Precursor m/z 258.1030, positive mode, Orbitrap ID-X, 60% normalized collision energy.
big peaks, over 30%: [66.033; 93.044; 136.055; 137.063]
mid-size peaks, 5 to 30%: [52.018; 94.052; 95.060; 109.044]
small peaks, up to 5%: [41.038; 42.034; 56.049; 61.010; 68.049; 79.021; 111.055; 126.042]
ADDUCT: [M+H]+
CANDIDATE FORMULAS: C7H20N3O3PS (-2.2 ppm), C14H12FN3O (-2.8 ppm), C7H9F2N9 (+3.2 ppm), C6H14ClF2N7 (-3.9 ppm), C9H15N5O2S (+4.2 ppm); 11 CHNOPSFCl formulas within 5 ppm
FORMULA: C14H12FN3O
FRAGMENTS: 137.063 C8H8FN+, 136.055 C8H7FN+, 109.044 C7H6F+, 95.060 C5H7N2+, 94.052 C5H6N2+, 93.044 C5H5N2+, 52.018 C3H2N+, 42.034 C2H4N+
DIAGNOSTIC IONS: 109.044 = fluorobenzyl
SMILES: Cc1cc(C(=O)N2CCc3cc(F)ccc32)ncn1
